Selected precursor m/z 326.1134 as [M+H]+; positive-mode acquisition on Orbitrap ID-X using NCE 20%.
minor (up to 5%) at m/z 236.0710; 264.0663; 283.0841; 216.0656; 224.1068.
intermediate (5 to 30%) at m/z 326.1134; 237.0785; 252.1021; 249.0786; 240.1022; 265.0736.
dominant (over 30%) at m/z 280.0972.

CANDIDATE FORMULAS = C17H15N3O4 (-0.4 ppm), C10H20F4NO4P (-1.5 ppm), C10H21ClN5O3P (-2.9 ppm); 29 CHNOPSFCl formulas within 5 ppm
FORMULA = C17H15N3O4
GROUPS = carboxylic acid, methoxy, benzene ring
NAME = 1-(3,4-dimethoxyphenyl)-5-phenyl-1H-1,2,3-triazole-4-carboxylic acid
SMILES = COc1ccc(-n2nnc(C(=O)O)c2-c2ccccc2)cc1OC
